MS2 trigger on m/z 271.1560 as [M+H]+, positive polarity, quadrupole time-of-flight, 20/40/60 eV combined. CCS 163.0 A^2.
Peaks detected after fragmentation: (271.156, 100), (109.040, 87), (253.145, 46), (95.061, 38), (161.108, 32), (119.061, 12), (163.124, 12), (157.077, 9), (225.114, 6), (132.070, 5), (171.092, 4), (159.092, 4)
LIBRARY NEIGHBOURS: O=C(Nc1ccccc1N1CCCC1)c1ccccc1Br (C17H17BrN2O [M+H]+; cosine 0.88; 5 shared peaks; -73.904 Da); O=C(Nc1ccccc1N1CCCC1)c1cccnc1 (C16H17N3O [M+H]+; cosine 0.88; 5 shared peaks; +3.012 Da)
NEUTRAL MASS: 270.1481
FORMULA: C15H18N4O
FRAGMENTS: 253.145 C15H17N4+, 225.114 C13H13N4+, 163.124 C10H15N2+, 161.108 C10H13N2+, 157.077 C10H9N2+, 132.070 C8H8N2+, 119.061 C7H7N2+, 109.040 C5H5N2O+
NEUTRAL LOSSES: H2O (water) to 253.145
RDBE: 9
GROUPS: amide; aniline nitrogen; benzene ring; pyrrolidine; pyrazole
NAME: 3-methyl-N-[2-(pyrrolidin-1-yl)phenyl]-1H-pyrazole-5-carboxamide
SMILES: Cc1cc(C(=O)Nc2ccccc2N2CCCC2)[nH]n1
